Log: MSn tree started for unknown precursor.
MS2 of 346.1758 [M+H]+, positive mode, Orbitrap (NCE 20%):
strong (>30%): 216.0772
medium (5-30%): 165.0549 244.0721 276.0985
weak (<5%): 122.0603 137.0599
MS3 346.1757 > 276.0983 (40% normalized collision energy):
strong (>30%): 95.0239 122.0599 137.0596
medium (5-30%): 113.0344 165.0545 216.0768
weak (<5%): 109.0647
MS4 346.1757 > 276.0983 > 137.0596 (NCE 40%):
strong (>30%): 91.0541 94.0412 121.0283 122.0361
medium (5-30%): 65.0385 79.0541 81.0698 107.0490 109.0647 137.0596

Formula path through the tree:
C18H24N3O4+ -(C5H10)-> C13H14N3O4+ -(C5H5N3O2)-> C8H9O2+
{"formula": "C18H23N3O4", "smiles": "CCC(CC)n1nccc1C(=O)NC(C(=O)OC)c1cccc(O)c1"}
